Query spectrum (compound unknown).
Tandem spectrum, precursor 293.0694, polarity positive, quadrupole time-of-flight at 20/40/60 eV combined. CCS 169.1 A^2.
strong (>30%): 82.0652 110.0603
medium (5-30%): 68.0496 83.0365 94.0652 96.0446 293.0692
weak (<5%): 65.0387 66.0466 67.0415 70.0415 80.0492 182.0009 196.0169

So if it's [M+H]+, the molecule itself is 293.0694 - 1.0073 = 292.0621 Da.
We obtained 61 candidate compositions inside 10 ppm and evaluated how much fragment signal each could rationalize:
C9H10F2N4O5 +0.7 ppm, 100%
C14H13ClN2O3 +2.2 ppm, 100%
C13H13N2O4P +2.8 ppm, 100%
C20H8N2O -5.3 ppm, 100%
Fragment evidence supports C14H13ClN2O3 and C20H8N2O equally; accepted formula C14H13ClN2O3 at +2.2 ppm with RDBE 9.
MS2 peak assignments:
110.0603 C6H8NO+, loss of C8H6ClNO2
96.0446 C5H6NO+, loss of C9H8ClNO2
94.0652 C6H8N+, loss of C8H6ClNO3
83.0365 C4H5NO+, loss of C10H9ClNO2
82.0652 C5H8N+, loss of C9H6ClNO3
68.0496 C4H6N+, loss of C10H8ClNO3
67.0415 C4H5N+, loss of C10H9ClNO3
Pieces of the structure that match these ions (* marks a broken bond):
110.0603 *Cc1c(C)noc1C
96.0446 *c1c(C)noc1C
These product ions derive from COc1cc(C#N)cc(Cl)c1OCc1c(C)noc1C, molecular formula C14H13ClN2O3.
